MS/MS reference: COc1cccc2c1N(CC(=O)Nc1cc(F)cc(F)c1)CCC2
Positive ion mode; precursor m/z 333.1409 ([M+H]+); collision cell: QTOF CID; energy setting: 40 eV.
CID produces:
│ Mass │ relative abundance (%) │ assignment │
│ 131.0494 │ 3 │ C9H7O+ │
│ 144.0812 │ 4 │ C10H10N+ │
│ 145.0887 │ 4 │ C10H11N+ │
│ 148.0762 │ 55 │ C9H10NO+ │
│ 160.0765 │ 18 │  │
│ 161.0841 │ 51 │  │
│ 163.0999 │ 47 │  │
│ 176.1078 │ 100 │  │
Collision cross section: 177.0
